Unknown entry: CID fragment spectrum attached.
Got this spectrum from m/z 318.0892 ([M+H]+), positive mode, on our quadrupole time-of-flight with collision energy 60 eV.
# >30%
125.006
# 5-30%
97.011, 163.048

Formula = C13H14F3N3OS
Name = N,3-dimethyl-N-{[1-(2,2,2-trifluoroethyl)-1H-imidazol-2-yl]methyl}thiophene-2-carboxamide
Smiles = Cc1ccsc1C(=O)N(C)Cc1nccn1CC(F)(F)F
